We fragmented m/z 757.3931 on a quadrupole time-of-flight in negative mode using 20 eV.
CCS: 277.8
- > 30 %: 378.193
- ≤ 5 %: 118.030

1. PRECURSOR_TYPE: [2M-H]-
2. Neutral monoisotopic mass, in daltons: 379.2008
3. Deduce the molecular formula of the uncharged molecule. C21H25N5O2
4. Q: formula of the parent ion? C42H49N10O4-
5. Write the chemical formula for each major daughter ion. 378.193 C21H24N5O2-
6. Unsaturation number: 12
7. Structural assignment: CC(C)(Oc1ccc(C#N)cc1)C(=O)N1CCCC(c2n[nH]c(C3CC3)n2)C1
